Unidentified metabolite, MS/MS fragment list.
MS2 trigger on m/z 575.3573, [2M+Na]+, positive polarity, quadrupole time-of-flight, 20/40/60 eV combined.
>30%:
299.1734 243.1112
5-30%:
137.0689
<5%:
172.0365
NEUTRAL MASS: 276.1838
PRECURSOR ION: C32H48N4NaO4+
FRAGMENTS: 299.1734 C16H24N2NaO2+; 243.1112 C12H16N2NaO2+; 137.0689 C5H10N2NaO+
FORMULA: C16H24N2O2
RDBE: 6
GROUPS: urea, benzene ring
SMILES: C=CCN(C)C(=O)NCc1ccccc1OC(C)(C)C
NAME: 1-{[2-(tert-butoxy)phenyl]methyl}-3-methyl-3-(prop-2-en-1-yl)urea
